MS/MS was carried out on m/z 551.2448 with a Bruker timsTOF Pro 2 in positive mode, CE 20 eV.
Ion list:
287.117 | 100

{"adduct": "[2M+Na]+", "formula": "C14H17FN2O2"}
